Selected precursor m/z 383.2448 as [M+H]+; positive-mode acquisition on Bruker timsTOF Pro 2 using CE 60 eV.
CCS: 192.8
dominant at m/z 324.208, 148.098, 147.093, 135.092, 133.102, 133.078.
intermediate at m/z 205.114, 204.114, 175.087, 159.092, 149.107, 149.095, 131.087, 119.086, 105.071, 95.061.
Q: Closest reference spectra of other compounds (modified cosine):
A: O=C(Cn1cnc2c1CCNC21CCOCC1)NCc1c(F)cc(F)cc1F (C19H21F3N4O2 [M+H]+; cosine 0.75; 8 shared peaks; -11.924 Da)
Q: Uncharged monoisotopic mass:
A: 382.2369
Q: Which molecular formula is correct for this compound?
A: C22H30N4O2
Q: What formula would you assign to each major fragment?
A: 324.208 C20H26N3O+, 135.092 C8H11N2+, 133.102 C10H13+
Q: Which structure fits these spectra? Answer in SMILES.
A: Cc1cccc(C)c1CCNC(=O)Cn1cnc2c1CCNC21CCOCC1
